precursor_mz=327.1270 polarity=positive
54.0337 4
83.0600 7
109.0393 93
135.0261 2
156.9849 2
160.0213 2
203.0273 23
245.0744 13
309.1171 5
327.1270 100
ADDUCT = [M+H]+
FORMULA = C17H18N4OS
RDBE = 11
SMILES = CC(C)c1ccc(-c2csc(NC(=O)c3ccnn3C)n2)cc1
INSTRUMENT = Orbitrap ID-X
COLLISION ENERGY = NCE 20/45/60 merged
